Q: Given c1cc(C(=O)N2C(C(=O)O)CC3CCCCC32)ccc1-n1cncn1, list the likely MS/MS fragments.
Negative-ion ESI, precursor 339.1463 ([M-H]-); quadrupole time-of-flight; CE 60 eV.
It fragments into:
[peak 266.130 18 "C16H16N3O-" / peak 238.135 11 / peak 211.063 5 "C11H7N4O-" / peak 145.040 8 / peak 144.057 100 "C8H6N3-" / peak 143.049 25 / peak 117.046 7 / peak 68.025 46 "C2H2N3-"]
Collision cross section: 186.0
